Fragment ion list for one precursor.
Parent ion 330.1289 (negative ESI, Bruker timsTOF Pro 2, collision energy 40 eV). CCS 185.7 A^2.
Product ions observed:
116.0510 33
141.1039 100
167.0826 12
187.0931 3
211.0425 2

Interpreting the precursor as [M-H]- gives M = 330.1289 + 1.0073, i.e. 331.1362 Da.
Elemental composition C17H21N3O2S (+2.2 ppm, RDBE 9), picked from 54 formulas within 10 ppm.
Fragment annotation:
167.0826 C8H11N2O2-, loss of C9H9NS
141.1039 C7H13N2O-, loss of C10H7NOS
116.0510 C8H6N-, loss of C9H14N2O2S
Bond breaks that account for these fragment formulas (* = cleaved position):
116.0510 *c1c[nH]c2ccccc12
Assigned: 3-(1H-indole-3-carbonyl)-N-(2-methylpropyl)-1,3-thiazolidine-4-carboxamide / C17H21N3O2S / CC(C)CNC(=O)C1CSCN1C(=O)c1c[nH]c2ccccc12
